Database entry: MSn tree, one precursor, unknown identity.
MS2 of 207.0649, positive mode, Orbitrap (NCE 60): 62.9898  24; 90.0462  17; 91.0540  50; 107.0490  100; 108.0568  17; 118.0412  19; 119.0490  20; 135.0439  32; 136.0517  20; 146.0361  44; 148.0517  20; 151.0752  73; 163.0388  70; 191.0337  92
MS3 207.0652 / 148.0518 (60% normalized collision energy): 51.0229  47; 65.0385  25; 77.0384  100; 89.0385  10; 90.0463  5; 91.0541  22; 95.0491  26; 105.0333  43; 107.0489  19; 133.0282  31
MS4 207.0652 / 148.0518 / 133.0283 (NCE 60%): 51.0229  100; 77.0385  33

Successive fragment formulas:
C11H11O4+, minus C2H3O2 gives C9H8O2+, minus CH3 gives C8H5O2+
PRECURSOR_TYPE: [M+H]+. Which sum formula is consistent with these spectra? C11H10O4. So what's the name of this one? Scoparone. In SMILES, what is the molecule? COc1cc2ccc(=O)oc2cc1OC. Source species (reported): Artemisia capillaris, Artemisia scoparia, among others.
